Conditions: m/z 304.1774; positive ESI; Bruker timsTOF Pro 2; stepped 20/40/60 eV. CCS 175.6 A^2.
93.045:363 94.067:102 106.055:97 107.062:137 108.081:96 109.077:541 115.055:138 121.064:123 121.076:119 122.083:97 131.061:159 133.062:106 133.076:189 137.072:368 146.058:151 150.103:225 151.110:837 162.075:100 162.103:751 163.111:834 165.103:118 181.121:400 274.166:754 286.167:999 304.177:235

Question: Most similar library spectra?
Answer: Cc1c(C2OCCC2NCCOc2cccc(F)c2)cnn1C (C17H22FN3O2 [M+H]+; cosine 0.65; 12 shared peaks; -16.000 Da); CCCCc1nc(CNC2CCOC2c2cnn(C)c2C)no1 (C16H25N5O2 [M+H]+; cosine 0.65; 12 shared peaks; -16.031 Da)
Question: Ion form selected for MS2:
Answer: [M+H]+
Question: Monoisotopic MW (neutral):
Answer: 303.1695
Question: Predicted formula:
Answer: C15H21N5O2
Question: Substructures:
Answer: methoxy; secondary amine; pyrazole
Question: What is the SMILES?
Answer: COc1nccnc1CNC1CCOC1c1cnn(C)c1C
Question: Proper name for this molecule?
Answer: (2R,3S)-2-(1,5-dimethyl-1H-pyrazol-4-yl)-N-[(3-methoxypyrazin-2-yl)methyl]oxolan-3-amine
